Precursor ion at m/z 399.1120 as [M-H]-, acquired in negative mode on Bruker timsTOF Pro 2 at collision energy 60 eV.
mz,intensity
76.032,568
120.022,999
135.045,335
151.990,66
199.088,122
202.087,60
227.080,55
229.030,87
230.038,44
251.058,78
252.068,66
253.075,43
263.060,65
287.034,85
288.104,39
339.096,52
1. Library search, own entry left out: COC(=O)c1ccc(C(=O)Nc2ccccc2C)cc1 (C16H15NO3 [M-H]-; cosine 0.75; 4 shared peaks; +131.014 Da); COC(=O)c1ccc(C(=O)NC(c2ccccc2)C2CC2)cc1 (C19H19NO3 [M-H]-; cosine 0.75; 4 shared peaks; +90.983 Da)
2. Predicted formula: C21H21ClN2O4
3. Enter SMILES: COC(=O)c1cccc(C(=O)Nc2ccc(C(=O)N3CCCCC3)c(Cl)c2)c1
